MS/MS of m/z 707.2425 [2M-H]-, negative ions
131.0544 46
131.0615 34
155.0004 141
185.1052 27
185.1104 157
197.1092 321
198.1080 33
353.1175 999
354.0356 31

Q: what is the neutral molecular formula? C19H19ClN4O. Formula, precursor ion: C38H37Cl2N8O2-. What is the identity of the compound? 2-{[1-(5-chloropyridine-2-carbonyl)piperidin-4-yl]methyl}-1H-1,3-benzodiazole. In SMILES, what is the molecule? O=C(c1ccc(Cl)cn1)N1CCC(Cc2nc3ccccc3[nH]2)CC1. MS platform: Bruker timsTOF Pro 2. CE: 60 eV. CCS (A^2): 258.9.
